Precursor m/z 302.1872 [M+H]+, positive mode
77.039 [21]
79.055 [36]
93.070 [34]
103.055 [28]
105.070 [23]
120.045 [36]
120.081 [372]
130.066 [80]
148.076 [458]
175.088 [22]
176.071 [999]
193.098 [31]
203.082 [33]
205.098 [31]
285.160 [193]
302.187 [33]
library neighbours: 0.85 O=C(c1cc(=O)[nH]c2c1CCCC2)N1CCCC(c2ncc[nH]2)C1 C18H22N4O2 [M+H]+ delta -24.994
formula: C17H23N3O2
precursor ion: C17H24N3O2+
rdbe: 8
smiles: NC12CCCC1CN(C(=O)c1cc(=O)[nH]c3c1CCCC3)C2
instrument: Bruker timsTOF Pro 2
collision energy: 40 eV
ccs: 176.9
